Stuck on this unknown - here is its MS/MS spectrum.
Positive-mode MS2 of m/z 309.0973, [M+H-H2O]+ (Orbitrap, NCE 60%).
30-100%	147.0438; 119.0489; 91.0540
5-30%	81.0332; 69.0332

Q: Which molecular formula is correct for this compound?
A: C15H18O8
Q: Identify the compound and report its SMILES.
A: O=C(C=Cc1ccccc1O)OC1OC(CO)C(O)C(O)C1O
